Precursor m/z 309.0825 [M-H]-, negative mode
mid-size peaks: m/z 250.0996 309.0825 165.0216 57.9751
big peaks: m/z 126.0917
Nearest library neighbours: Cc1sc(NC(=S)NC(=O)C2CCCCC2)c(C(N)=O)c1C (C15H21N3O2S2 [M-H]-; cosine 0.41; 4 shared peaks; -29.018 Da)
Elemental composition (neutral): C15H19ClN2OS
Assigned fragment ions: 126.0917 C7H12NO-, 57.9751 CNS-
Output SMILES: Cc1ccc(NC(=S)NC(=O)C2CCCCC2)cc1Cl
Exam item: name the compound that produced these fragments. N-[(3-chloro-4-methylphenyl)carbamothioyl]cyclohexanecarboxamide
Instrument: Orbitrap ID-X
Energy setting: 20% (normalized)
